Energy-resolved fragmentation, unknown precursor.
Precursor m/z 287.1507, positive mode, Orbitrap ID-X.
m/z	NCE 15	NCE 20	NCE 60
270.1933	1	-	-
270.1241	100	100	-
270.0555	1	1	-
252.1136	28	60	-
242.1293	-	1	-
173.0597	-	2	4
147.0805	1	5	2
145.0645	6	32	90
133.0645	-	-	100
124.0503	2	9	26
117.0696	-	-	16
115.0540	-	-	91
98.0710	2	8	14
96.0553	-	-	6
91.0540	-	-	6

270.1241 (C15H16N3O2+) dominates at low energy and 133.0645 (C9H9O+) at high energy.
{"adduct": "[M+H]+", "fragments": "270.1241 C15H16N3O2+; 252.1136 C15H14N3O+; 145.0645 C10H9O+; 133.0645 C9H9O+; 124.0503 C5H6N3O+; 117.0696 C9H9+; 115.0540 C9H7+; 98.0710 C4H8N3+", "formula": "C15H18N4O2", "smiles": "COc1cccc2c1CCC2(N)C(=O)Nc1ccn(C)n1"}
